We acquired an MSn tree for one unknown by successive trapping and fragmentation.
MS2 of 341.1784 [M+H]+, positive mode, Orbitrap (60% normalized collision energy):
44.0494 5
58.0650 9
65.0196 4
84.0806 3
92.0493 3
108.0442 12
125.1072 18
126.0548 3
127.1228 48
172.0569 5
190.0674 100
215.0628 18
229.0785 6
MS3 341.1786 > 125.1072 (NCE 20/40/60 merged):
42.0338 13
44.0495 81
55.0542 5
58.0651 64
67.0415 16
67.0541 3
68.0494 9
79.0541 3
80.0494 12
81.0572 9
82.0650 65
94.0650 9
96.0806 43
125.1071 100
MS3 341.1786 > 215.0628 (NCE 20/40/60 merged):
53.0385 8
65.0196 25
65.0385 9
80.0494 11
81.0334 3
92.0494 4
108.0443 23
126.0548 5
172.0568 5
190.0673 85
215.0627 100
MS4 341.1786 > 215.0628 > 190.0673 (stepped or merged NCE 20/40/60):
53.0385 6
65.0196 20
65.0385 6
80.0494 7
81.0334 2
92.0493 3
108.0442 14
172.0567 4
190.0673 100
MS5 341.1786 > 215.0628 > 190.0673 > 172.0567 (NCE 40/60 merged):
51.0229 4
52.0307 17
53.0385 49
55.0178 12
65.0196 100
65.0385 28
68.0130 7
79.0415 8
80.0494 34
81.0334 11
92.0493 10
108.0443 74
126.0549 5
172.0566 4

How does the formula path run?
C16H23F2N4O2+ -(C9H10F2N2O2)-> C7H13N2+
C16H23F2N4O2+ -(C7H14N2)-> C9H9F2N2O2+
1. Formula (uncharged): C16H22F2N4O2
2. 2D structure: C12CN(C)CC1CN(C(=O)NCc1cc(OCC(F)F)ccn1)C2
